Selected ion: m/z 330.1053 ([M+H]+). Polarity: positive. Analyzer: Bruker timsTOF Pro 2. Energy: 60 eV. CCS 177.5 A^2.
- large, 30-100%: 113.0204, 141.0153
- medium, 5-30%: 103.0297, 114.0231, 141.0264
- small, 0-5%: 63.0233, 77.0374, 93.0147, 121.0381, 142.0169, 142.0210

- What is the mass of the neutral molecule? 329.0976
- Which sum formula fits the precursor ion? C17H14F2N3O2+
- Exercise: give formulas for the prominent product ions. 141.0153 C7H3F2O+, 113.0204 C6H3F2+
- Any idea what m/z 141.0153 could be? C7H3F2O+
- Loss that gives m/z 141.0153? C10H11N3O
- Molecular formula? C17H13F2N3O2
- Double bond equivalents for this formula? 12
- Contained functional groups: amide; nitrile; benzene ring; pyridine; pyrrolidine; aryl fluoride
- Annotated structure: N#Cc1ccc(OC2CCN(C(=O)c3ccc(F)c(F)c3)C2)nc1
